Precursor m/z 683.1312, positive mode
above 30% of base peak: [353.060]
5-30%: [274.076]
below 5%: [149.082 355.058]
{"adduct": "[2M+Na]+", "formula": "C13H18N2O4S2", "instrument": "Bruker timsTOF Pro 2", "collision_energy": "40 eV", "ccs": "238.8"}
